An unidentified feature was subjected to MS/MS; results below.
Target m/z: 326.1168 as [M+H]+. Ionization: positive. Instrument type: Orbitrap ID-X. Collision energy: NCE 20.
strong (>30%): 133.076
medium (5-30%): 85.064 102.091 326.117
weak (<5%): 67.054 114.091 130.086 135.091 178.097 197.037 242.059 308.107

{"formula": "C14H19N3O4S", "groups": "amide; aniline nitrogen; sulfonamide; benzene ring", "smiles": "CN1c2ccccc2N(CC(=O)NCC2CCCO2)S1(=O)=O"}
